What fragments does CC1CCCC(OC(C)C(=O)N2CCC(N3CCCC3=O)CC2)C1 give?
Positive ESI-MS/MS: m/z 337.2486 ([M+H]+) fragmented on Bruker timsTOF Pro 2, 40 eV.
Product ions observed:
mass=169.134;height=100 <C9H17N2O+> / mass=84.081;height=58 <C5H10N+> / mass=138.092;height=29 <C8H12NO+> / mass=152.108;height=28 <C9H14NO+> / mass=241.155;height=24 <C12H21N2O3+> / mass=223.144;height=23 <C12H19N2O2+> / mass=82.065;height=23 <C5H8N+> / mass=156.103;height=13 <C8H14NO2+> / mass=97.102;height=12 <C7H13+> / mass=124.077;height=11 <C7H10NO+> / mass=195.150;height=9 <C11H19N2O+> / mass=86.060;height=7 <C4H8NO+> / mass=110.098;height=6 <C7H12N+> / mass=151.124;height=5 <C9H15N2+> / mass=102.056;height=4 <C4H8NO2+> / mass=84.045;height=2 <C4H6NO+>
CCS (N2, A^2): 183.3
